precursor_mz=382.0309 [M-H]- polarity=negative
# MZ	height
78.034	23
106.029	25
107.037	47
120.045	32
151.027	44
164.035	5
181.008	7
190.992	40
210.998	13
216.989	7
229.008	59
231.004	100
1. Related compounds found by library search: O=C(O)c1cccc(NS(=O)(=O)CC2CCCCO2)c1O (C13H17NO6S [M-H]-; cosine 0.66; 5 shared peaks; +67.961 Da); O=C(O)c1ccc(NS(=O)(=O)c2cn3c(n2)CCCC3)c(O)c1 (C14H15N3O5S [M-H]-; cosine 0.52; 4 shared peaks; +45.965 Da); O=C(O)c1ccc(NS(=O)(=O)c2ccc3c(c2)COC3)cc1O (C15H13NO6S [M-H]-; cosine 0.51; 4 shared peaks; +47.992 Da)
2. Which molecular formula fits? C15H8F7NO3
3. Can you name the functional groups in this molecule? carboxylic acid; phenol; aniline nitrogen; benzene ring; trifluoromethyl; aryl fluoride
4. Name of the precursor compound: Nelonemdaz
5. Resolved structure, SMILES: O=C(O)c1cc(NCc2c(F)c(F)c(C(F)(F)F)c(F)c2F)ccc1O
6. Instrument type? Orbitrap ID-X
7. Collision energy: 60% (normalized)
